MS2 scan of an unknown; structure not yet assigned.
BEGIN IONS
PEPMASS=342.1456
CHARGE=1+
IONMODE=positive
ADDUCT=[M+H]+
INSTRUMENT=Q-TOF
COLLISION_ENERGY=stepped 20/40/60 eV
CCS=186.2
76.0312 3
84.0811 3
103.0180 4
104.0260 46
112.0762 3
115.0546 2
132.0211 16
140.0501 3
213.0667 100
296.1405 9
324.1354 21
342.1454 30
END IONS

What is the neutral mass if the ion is [M+H]+? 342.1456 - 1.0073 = 341.1383 Da.
55 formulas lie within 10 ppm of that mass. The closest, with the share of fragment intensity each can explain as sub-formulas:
C10H21ClFN7O3 +1.4 ppm, 95%
C9H21FN7O4P +1.9 ppm, 97%
C18H19N3O4 +2.2 ppm, 100%
C9H24N7O3PS -4.6 ppm, 53%
C11H16FN9O3 +6.8 ppm, 86%
Going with C18H19N3O4 here - most fragments fit it, +2.2 ppm off, RDBE 11.
Key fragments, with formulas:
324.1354 C18H18N3O3+, loss of water (H2O)
296.1405 C17H18N3O2+, loss of formic acid (or H2O + CO) (CH2O2)
213.0667 C12H9N2O2+, loss of C6H11NO2
140.0501 C10H6N+, loss of C8H14N2O4
103.0180 C7H3O+, loss of C11H17N3O3
Here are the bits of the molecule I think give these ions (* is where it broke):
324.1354 *C(=O)C1CCCN(C(=O)c2ccc(-c3nc(C4CC4)no3)cc2)C1
296.1405 *C1CCCN(C(=O)c2ccc(-c3nc(C4CC4)no3)cc2)C1
213.0667 *C(=O)c1ccc(-c2nc(C3CC3)no2)cc1
103.0180 *C(=O)c1ccc(*)cc1
Hence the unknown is O=C(O)C1CCCN(C(=O)c2ccc(-c3nc(C4CC4)no3)cc2)C1, corresponding to C18H19N3O4.
Isomeric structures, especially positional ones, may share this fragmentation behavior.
